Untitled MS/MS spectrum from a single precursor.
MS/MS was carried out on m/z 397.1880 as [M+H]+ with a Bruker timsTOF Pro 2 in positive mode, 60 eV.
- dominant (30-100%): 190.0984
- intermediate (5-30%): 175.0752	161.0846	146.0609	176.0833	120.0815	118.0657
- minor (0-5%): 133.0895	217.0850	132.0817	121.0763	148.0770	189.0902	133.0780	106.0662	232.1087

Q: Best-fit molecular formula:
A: C21H24N4O4
Q: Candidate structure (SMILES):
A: N(C(=O)CCc1c(C)nc2c(c1C)c(=O)[nH]n2C)c1cccc(CCC(=O)O)c1
